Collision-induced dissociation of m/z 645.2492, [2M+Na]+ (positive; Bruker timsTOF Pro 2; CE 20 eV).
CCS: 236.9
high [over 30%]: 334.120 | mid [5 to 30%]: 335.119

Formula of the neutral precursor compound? C14H21N3O3S. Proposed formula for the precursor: C28H42N6NaO6S2+.
